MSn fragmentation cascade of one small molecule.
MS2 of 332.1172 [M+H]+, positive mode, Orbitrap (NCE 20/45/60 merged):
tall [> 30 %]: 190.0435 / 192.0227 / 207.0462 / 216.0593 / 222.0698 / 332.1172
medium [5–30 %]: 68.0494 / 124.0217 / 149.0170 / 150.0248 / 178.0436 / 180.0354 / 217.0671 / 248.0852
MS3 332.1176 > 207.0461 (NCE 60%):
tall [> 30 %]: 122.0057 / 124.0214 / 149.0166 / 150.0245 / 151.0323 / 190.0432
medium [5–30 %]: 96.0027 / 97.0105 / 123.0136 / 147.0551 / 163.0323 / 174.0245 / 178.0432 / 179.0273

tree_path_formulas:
C15H18N5O2S+ -(C6H9N2O)-> C9H9N3OS+
Q: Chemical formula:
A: C15H17N5O2S
Q: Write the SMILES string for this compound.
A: N1(c2ncnc3sc(C)cc23)CC(OC)CC1c1nnc(C)o1
